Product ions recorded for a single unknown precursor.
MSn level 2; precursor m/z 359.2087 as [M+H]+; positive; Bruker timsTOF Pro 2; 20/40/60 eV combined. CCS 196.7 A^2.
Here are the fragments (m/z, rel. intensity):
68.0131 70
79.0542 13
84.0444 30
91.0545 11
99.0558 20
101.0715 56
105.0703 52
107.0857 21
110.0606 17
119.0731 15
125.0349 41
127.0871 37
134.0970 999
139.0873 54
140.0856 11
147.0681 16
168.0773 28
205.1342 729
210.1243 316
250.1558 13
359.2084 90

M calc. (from [M+H]+): 359.2087 - 1.0073 = 358.2014 Da
A 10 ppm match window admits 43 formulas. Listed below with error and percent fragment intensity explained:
C16H27FN4O4 -0.6 ppm, 100%
C19H26N4O3 +2.6 ppm, 100%
C13H27N8O2P +5.5 ppm, 100%
Fragment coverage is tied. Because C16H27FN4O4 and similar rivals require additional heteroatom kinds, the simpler C19H26N4O3 is chosen (+2.6 ppm; RDBE 9).
Taking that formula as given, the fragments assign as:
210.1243 C10H16N3O2+, loss of C9H11NO
205.1342 C12H17N2O+, loss of C7H10N2O2
139.0873 C7H11N2O+, loss of C12H16N2O2
134.0970 C9H12N+, loss of C10H15N3O3
105.0703 C8H9+, loss of C11H18N4O3
101.0715 C4H9N2O+, loss of C15H18N2O2
68.0131 C3H2NO+, loss of C16H25N3O2
Conclusion: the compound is Cc1cccc(NC(=O)CN(C)CC(=O)Nc2cc(C(C)C)no2)c1C, formula C19H26N4O3.
